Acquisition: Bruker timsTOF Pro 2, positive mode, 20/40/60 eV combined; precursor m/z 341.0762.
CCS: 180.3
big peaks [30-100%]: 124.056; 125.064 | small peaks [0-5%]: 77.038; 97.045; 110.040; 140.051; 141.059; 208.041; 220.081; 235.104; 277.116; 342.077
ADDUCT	[M+H]+
FORMULA	C15H14F2N2O3S
SMILES	CC(=O)Nc1cc(S(=O)(=O)Nc2ccc(C)c(F)c2)ccc1F
